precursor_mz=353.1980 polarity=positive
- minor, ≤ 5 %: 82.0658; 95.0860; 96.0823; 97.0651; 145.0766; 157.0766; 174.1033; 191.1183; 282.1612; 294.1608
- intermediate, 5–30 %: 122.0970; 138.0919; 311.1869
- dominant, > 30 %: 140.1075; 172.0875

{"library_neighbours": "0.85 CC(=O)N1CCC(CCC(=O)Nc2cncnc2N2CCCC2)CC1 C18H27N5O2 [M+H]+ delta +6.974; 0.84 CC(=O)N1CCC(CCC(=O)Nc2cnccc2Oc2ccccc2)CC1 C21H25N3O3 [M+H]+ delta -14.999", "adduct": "[M+H]+", "formula": "C20H24N4O2", "fragments": "311.1869 C18H23N4O+; 282.1612 C17H20N3O+; 172.0875 C10H10N3+; 157.0766 C10H9N2+; 140.1075 C8H14NO+; 138.0919 C8H12NO+; 122.0970 C8H12N+; 95.0860 C7H11+", "neutral_losses": "C2H2O (ketene) to 311.1869", "rdbe": "11", "smiles": "CC(=O)N1CCC(CCC(=O)Nc2cnc(-c3ccccc3)nc2)CC1", "instrument": "Bruker timsTOF Pro 2", "collision_energy": "40 eV", "ccs": "187.3"}
